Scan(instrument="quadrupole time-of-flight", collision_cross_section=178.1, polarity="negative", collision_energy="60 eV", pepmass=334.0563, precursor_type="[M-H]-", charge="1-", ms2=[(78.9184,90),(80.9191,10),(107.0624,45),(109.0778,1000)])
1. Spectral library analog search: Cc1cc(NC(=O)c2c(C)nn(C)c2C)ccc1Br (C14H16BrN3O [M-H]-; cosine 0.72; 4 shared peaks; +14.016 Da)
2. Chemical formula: C15H18BrN3O
3. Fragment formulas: 109.0778 C6H9N2-, 107.0624 C6H7N2-, 78.9184 Br-
4. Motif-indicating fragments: 78.9184 = bromide
5. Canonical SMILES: Cc1nn(CCC(=O)Nc2ccc(Br)cc2)c(C)c1C
6. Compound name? N-(4-bromophenyl)-3-(3,4,5-trimethyl-1H-pyrazol-1-yl)propanamide
